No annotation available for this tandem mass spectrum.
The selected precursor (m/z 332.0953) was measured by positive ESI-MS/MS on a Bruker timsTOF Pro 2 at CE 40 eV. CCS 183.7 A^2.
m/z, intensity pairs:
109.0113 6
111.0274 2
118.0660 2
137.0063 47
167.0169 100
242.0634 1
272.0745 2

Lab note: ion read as [M+H]+, so M = 332.0953 - 1.0073 = 331.0880 Da.
10 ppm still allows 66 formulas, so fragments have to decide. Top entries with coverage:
C17H17NO4S +0.6 ppm, 100%
C10H17N7O2S2 -1.5 ppm, 100%
C11H18N5O3PS +3.7 ppm, 100%
C10H14FN7O3S +5.2 ppm, 100%
C10H17N7O2S2 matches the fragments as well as C17H17NO4S; still, the formula is C17H17NO4S (+0.6 ppm, RDBE 10).
Interpreting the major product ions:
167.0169 C8H7O2S+, loss of C9H11NO2
137.0063 C7H5OS+, loss of C10H13NO3
109.0113 C6H5S+, loss of C11H13NO4
The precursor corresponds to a C17H17NO4S species with structure c1(C(=O)Nc2ccc(CCC(=O)O)cc2)cc2c(s1)CCOC2.
